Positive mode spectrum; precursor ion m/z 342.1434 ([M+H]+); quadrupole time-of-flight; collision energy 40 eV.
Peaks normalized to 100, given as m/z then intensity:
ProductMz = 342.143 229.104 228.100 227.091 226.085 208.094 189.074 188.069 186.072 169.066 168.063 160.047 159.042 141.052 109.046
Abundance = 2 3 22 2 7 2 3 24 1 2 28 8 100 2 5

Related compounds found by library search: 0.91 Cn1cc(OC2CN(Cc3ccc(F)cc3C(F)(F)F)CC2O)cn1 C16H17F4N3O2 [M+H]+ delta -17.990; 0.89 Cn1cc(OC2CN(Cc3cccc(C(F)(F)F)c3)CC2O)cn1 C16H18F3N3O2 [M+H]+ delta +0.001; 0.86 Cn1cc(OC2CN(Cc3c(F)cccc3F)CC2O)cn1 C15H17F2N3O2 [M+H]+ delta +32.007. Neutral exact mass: 341.1351. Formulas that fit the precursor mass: C9H18F3N9S (+1.0 ppm), C16H18F3N3O2 (+3.0 ppm), C14H15N9O2 (+3.7 ppm), C14H26F2NO2PS (-8.4 ppm), C16H24ClN3OS (+9.6 ppm); 55 CHNOPSFCl formulas within 10 ppm. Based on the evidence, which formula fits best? C16H18F3N3O2. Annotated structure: Cn1cc(OC2CN(Cc3ccccc3C(F)(F)F)CC2O)cn1.
